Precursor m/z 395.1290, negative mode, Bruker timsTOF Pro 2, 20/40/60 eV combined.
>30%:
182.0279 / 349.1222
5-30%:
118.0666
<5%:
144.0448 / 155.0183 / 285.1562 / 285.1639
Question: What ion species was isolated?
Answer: [M+HCOO]-
Question: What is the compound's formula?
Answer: C17H22N2O4S
Question: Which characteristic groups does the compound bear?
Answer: urea; benzene ring
Question: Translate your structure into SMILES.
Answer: C=C(C)C1OCCC1CNC(=O)NC1CS(=O)(=O)c2ccccc21
